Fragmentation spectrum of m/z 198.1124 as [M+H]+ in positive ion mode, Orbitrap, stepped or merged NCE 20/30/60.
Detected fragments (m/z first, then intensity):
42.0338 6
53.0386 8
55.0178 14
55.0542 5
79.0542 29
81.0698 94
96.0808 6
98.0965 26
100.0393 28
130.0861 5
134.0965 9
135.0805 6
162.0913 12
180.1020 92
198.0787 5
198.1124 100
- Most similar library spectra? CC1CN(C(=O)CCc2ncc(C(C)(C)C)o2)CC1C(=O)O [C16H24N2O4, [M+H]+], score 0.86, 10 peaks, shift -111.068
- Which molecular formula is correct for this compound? C10H15NO3
- Structure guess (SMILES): CC(C)(C)c1cnc(CCC(=O)O)o1
